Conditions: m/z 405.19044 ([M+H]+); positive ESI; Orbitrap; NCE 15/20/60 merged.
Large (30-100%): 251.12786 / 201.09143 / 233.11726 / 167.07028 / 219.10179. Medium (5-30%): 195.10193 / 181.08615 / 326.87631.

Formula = C22H28O7
Name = Fragransin B2
Smiles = c1(OC)cc(C2OC(c3cc(OC)c(O)c(OC)c3)C(C)C2C)cc(OC)c1O
Reported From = Licaria aurea
